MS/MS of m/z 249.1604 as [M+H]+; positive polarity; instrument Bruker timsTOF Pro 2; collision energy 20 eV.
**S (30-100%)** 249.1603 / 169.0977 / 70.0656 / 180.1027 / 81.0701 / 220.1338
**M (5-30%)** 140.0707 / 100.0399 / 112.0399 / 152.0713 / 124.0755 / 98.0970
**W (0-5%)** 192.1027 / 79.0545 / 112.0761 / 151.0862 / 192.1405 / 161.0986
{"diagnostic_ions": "70.0656 = pyrrolinium (proline/pyrrolidine immonium)", "formula": "C14H20N2O2", "groups": "amide, lactam", "smiles": "O=C(NC1CC=CCC1)C1CC(=O)N(C2CC2)C1", "name": "N-(cyclohex-3-en-1-yl)-1-cyclopropyl-5-oxopyrrolidine-3-carboxamide"}
